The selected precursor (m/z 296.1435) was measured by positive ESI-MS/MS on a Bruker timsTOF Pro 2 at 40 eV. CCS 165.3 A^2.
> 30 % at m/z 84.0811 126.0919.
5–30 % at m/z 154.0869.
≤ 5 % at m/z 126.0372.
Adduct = [M+H]+
Neutral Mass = 295.1354
Formula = C14H21N3O2S
Fragments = 154.0869 C8H12NO2+; 126.0919 C7H12NO+; 84.0811 C5H10N+
Diagnostic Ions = 84.0811 = tetrahydropyridinium (piperidine type)
Groups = amide, piperidine, thiazole
Smiles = CCc1cnc(CNC(=O)C2CCCCN2C(C)=O)s1
